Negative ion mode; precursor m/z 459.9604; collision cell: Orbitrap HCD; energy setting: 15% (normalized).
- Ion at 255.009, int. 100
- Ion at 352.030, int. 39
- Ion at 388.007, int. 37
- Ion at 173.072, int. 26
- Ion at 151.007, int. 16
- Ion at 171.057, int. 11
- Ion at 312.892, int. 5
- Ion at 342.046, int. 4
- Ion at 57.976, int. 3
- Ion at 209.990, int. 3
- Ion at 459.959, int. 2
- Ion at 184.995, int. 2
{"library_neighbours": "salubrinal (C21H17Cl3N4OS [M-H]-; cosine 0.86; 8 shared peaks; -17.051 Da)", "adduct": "[M-H]-", "neutral_mass": "460.9690", "formula": "C18H15Cl4N3OS", "rdbe": "11", "class": "Cinnamic acids and derivatives / Cinnamic acid amides", "groups": "amide, aniline nitrogen, benzene ring, aryl chloride", "smiles": "O=C(C=Cc1ccccc1)NC(NC(=S)Nc1ccc(Cl)cc1)C(Cl)(Cl)Cl"}
